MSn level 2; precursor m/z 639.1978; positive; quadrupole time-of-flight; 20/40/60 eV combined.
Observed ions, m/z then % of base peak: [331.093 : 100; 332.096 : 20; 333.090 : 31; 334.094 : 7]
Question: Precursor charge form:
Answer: [2M+Na]+
Question: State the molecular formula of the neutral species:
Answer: C14H17ClN4O2
Question: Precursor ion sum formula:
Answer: C28H34Cl2N8NaO4+
